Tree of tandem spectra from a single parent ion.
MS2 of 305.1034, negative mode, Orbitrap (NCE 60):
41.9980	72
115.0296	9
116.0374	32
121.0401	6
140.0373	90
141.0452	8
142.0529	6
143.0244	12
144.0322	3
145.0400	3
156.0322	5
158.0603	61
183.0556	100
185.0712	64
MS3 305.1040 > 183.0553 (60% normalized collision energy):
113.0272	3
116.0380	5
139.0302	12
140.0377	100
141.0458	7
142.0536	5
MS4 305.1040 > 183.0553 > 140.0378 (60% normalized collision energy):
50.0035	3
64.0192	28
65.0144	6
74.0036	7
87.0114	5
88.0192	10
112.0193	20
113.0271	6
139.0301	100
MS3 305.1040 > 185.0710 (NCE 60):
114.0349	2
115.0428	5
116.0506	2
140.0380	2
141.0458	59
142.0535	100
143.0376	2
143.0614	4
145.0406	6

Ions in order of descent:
C17H13N4O2- -(C6H6N2O)-> C11H7N2O- -(C2H3O)-> C9H4N2-
C17H13N4O2- -(C6H4N2O)-> C11H9N2O-
Adduct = [M-H]-
Formula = C17H14N4O2
Smiles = CC(=O)c1ccc2[nH]cc(C=NNC(=O)c3ccncc3)c2c1
